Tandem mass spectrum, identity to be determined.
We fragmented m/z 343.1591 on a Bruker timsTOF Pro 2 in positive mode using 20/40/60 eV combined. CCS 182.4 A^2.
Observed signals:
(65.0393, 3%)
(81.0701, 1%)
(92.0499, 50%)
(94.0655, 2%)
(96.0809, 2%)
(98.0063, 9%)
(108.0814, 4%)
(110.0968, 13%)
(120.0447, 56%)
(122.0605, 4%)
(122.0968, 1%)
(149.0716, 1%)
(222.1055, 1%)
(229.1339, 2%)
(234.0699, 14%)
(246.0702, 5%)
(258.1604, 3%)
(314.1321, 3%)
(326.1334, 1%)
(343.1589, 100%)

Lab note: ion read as [M+H]+, so M = 343.1591 - 1.0073 = 342.1518 Da.
Neutral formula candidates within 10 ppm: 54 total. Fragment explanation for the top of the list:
C18H22N4OS +1.1 ppm, 100%
C15H23FN4O2S -2.2 ppm, 97%
C17H24ClFN2O2 +2.3 ppm, 94%
C16H27N2O2PS -3.7 ppm, 96%
C15H20F2N4O3 +4.3 ppm, 95%
Coverage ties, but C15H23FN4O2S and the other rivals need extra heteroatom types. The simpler C18H22N4OS is right (+1.1 ppm; RDBE 10).
The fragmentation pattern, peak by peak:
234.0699 C11H12N3OS+, loss of C7H11N
120.0447 C7H6NO+, loss of C11H17N3S
110.0968 C7H12N+, loss of C11H11N3OS
98.0063 C4H4NS+, loss of C14H19N3O
92.0499 C6H6N+, loss of C12H17N3OS
Bond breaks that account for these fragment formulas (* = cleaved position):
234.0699 *N(Cc1nccs1)C(=O)c1cncc(C)c1
120.0447 *C(=O)c1cncc(C)c1
110.0968 *C1CC12CCNCC2
98.0063 *Cc1nccs1
Answer: C18H22N4OS, Cc1cncc(C(=O)N(Cc2nccs2)C2CC23CCNCC3)c1
